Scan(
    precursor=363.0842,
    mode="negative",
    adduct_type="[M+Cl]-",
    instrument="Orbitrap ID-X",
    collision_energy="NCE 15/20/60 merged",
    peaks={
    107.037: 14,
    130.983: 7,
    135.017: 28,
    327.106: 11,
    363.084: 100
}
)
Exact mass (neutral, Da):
328.1147
Empirical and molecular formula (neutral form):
C14H15F3N4O2
Unsaturation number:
8
Proposed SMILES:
COc1cccc(NC(=O)NCCn2ccc(C(F)(F)F)n2)c1
